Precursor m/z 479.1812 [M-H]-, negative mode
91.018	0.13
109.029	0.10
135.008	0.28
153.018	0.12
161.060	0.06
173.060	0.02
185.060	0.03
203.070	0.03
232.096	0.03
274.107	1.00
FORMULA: C26H28N2O7
FRAGMENTS: 274.107 C15H16NO4-; 135.008 C7H3O3-; 91.018 C6H3O-
SMILES: CC(=O)N1CCC2(CC1)CC(=O)c1ccc(OCC(=O)NC(Cc3ccccc3)C(=O)O)cc1O2
INSTRUMENT: Orbitrap ID-X
COLLISION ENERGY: NCE 60%
